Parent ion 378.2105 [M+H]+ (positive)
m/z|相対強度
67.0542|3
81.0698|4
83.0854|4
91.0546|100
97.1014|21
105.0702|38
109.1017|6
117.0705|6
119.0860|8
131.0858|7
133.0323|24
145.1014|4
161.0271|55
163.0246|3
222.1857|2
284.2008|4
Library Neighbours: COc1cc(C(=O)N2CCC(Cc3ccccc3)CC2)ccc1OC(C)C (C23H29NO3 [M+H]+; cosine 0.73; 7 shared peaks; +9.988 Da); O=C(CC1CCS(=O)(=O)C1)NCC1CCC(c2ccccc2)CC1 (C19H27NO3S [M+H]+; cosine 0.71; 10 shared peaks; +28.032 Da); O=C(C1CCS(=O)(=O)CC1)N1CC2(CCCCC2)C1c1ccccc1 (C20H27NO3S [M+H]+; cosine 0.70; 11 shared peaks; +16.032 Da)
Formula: C21H31NO3S
Precursor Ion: C21H32NO3S+
Smiles: O=C(CC1CCS(=O)(=O)C1)NC(Cc1ccccc1)CC1CCCCC1
Instrument: Bruker timsTOF Pro 2
Collision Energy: 40 eV
Ccs: 194.2
